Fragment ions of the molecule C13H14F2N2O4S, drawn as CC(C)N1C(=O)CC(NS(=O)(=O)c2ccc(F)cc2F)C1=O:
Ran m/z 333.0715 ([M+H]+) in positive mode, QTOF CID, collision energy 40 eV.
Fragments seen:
m/z: 176.982, 129.015, 113.020, 160.987, 98.023, 70.028, 98.026, 141.025, 141.028, 238.032, 178.979, 101.019, 183.027, 101.016, 111.029, 132.991, 152.050, 178.976, 224.092
intensity: 100, 89, 72, 67, 15, 12, 12, 9, 8, 7, 5, 5, 4, 3, 3, 3, 3, 3, 2
assignment: C6H3F2O2S+, -, C6H3F2+, C6H3F2OS+, C4H4NO2+, C3H4NO+, -, -, -, -, -, -, -, -, -, C5H3F2S+, -, -, -
